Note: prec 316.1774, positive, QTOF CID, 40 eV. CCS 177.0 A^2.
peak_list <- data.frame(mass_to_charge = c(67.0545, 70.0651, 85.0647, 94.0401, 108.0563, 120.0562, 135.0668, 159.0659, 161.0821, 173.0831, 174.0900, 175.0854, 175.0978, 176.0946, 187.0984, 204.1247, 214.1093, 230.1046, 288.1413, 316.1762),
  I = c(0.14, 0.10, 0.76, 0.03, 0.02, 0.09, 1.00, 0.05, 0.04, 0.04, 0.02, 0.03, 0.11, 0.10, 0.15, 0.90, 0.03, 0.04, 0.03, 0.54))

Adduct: [M+H]+
Neutral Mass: 315.1695
Candidate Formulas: C8H23ClFN9O (+1.0 ppm), C10H27Cl2N7 (-1.2 ppm), C16H21N5O2 (+1.9 ppm), C15H25NO6 (+6.1 ppm), C10H26ClN5O4 (+8.9 ppm); 24 CHNOPSFCl formulas within 10 ppm
Formula: C16H21N5O2
Fragments: 204.1247 C10H14N5+; 187.0984 C10H11N4+; 135.0668 C6H7N4+; 85.0647 C5H9O+; 67.0545 C5H7+
Smiles: O=C(C1CCCCO1)N1CCC(Nc2ccc3nccn3n2)C1
Name: N-{imidazo[1,2-b]pyridazin-6-yl}-1-(oxane-2-carbonyl)pyrrolidin-3-amine
